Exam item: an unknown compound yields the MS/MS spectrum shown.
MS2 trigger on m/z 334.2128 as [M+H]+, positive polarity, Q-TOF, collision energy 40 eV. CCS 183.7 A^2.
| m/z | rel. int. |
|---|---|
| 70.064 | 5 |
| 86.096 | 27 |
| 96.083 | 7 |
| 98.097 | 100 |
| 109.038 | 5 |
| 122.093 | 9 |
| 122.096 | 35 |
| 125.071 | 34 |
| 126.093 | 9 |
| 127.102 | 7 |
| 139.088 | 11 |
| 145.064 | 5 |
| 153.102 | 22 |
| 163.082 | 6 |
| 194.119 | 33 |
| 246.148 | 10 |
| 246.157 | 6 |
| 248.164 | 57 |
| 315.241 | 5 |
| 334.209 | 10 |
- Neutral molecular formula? C18H27N3O3
- Give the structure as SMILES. C1CN(C2CCN(CC(O)COc3ccccc3C)CC2)C(=O)N1
